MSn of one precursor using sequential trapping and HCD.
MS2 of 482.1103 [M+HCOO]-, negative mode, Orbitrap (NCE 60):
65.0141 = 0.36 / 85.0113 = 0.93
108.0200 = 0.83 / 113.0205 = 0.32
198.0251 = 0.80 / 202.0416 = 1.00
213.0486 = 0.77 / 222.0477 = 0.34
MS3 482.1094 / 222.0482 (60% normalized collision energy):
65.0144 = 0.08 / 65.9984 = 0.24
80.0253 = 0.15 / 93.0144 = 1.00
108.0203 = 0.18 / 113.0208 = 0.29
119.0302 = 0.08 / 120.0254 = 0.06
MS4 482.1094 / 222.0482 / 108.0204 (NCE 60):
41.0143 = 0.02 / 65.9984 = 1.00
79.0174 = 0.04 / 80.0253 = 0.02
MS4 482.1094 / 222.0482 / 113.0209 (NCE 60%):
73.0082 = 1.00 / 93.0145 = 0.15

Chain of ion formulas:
C23H18F2N5O3S-, minus C13H12N2O2S gives C10H6F2N3O-, minus C6H4F2 gives C4H2N3O-
C23H18F2N5O3S-, minus C13H12N2O2S gives C10H6F2N3O-, minus C4H3N3O gives C6H3F2-
Candidate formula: C22H17F2N5OS
Class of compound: Benzene and substituted derivatives / Phenylpropanes
Translate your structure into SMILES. CC(c1nc(-c2ccc(C#N)cc2)cs1)C(O)(Cn1cncn1)c1ccc(F)cc1F
Record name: Ravuconazole
